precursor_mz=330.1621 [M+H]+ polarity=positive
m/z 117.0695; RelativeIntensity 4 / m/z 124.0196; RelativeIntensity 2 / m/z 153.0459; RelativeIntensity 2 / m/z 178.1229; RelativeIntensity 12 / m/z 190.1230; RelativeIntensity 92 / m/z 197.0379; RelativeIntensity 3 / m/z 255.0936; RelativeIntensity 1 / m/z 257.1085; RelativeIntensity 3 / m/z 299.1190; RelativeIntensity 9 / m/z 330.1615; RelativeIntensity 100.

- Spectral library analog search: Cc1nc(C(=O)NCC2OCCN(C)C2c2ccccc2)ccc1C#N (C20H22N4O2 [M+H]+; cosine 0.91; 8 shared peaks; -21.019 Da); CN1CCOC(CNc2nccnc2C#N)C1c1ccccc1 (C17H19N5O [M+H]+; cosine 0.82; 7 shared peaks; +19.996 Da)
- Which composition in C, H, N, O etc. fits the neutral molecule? C18H20FN3O2
- What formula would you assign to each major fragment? 299.1190 C17H16FN2O2+, 257.1085 C15H14FN2O+, 190.1230 C12H16NO+, 178.1229 C11H16NO+, 117.0695 C9H9+
- Which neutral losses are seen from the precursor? CH5N (methylamine) to 299.1190
- Which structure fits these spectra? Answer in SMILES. CN1CCOC(CNC(=O)c2ccncc2F)C1c1ccccc1
- Give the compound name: 3-fluoro-N-{[(2S,3S)-4-methyl-3-phenylmorpholin-2-yl]methyl}pyridine-4-carboxamide
- Which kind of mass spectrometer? Bruker timsTOF Pro 2
- Which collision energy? 20 eV
- Collision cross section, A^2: 178.5
